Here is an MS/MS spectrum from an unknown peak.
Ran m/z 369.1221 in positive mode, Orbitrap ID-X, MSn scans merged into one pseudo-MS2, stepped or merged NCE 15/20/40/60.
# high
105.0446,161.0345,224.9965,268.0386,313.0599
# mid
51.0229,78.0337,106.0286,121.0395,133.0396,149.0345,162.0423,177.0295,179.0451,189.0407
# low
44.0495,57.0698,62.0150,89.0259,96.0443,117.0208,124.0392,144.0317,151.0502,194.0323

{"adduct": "[M+H]+", "formula": "C15H20N4O5S", "smiles": "CC(NS(=O)(=O)c1ccc2[nH]c(=O)c(=O)[nH]c2c1)C(=O)NC(C)(C)C", "name": "N-tert-butyl-2-(2,3-dioxo-1,2,3,4-tetrahydroquinoxaline-6-sulfonamido)propanamide"}
